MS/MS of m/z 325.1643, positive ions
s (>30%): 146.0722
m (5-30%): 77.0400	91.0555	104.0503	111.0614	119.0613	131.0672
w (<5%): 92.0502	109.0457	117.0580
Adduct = [M+H]+
Formula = C16H19F3N4
Fragments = 146.0722 C8H8N3+; 131.0672 C7H9F2+; 111.0614 C7H8F+; 109.0457 C7H6F+; 91.0555 C7H7+; 77.0400 C6H5+
Smiles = c1(-n2cnnc2CNC2CCCC(C(F)(F)F)C2)ccccc1
Instrument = Bruker timsTOF Pro 2
Collision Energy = 60 eV
Ccs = 174.8
